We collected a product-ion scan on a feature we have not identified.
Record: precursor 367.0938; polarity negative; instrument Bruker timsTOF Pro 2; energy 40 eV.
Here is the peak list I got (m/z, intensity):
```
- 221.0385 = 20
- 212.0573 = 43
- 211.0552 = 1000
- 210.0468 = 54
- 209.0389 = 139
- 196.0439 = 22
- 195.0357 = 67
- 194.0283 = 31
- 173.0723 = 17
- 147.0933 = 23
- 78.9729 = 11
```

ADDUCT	[M-H]-
NEUTRAL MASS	368.1006
PRECURSOR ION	C17H17F2N2O3S-
FRAGMENTS	210.0468 C9H10N2O2S-; 209.0389 C9H9N2O2S-; 194.0283 C9H8NO2S-
FORMULA	C17H18F2N2O3S
GROUPS	aniline nitrogen, sulfonamide, benzene ring
SMILES	NS(=O)(=O)c1ccc2c(c1)N(Cc1ccccc1OC(F)F)CCC2
